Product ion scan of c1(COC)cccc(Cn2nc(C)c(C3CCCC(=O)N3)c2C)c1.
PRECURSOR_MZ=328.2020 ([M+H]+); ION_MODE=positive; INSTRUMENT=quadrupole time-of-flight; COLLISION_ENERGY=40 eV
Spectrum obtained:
105.071: 100 [C8H9+] / 79.055: 8 [C6H7+] / 103.055: 7 [C8H7+] / 77.039: 6 [C6H5+] / 135.082: 5 [C9H11O+] / 254.166: 4 [C16H20N3+] / 120.082: 3 [C8H10N+]
Ion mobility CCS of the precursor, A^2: 186.5
